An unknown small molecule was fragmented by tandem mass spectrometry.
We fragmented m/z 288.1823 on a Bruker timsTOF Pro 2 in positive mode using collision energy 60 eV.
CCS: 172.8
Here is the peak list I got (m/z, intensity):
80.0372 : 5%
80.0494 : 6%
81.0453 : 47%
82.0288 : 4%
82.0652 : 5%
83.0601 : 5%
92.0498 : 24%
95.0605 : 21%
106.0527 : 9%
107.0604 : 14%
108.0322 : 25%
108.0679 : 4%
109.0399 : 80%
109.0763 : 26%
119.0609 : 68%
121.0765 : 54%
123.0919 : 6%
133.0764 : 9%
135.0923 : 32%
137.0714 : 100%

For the [M+H]+ case the neutral comes to 288.1823 - 1.0073 = 287.1750 Da.
10 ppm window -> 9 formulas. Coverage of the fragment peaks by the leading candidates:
C7H23ClFN9 +0.4 ppm, 44%
C15H21N5O +1.4 ppm, 100%
C12H22FN5O2 -2.5 ppm, 86%
C13H26N3O2P -4.3 ppm, 86%
C15H21N5O was retained as the molecular formula: +1.4 ppm, RDBE 8, best fragment agreement.
Fragment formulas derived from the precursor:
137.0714 C7H9N2O+, loss of C8H13N3
121.0765 C7H9N2+, loss of C8H13N3O
119.0609 C7H7N2+, loss of C8H15N3O
109.0399 C5H5N2O+, loss of C10H17N3
81.0453 C4H5N2+, loss of C11H17N3O
Identity: N-({5H,6H,7H,8H-imidazo[1,2-a]pyridin-6-yl}methyl)-5-propyl-1H-pyrazole-4-carboxamide, C15H21N5O, structure C1CC(CNC(=O)c2cn[nH]c2CCC)Cn2ccnc21.
